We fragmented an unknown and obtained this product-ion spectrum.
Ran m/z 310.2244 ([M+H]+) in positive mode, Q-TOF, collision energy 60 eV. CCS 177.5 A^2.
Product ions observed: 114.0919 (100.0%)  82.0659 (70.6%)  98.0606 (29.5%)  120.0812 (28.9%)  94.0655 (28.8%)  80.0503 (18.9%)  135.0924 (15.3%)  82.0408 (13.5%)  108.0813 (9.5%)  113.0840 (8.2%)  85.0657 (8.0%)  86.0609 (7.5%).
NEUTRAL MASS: 309.2165
PRECURSOR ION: C15H28N5O2+
FORMULA: C15H27N5O2
GROUPS: amide; methoxy; tertiary amine; pyrrolidine
SMILES: C(c1cn(C(C)(C)C)nn1)N1CCCC1(COC)C(=O)NC
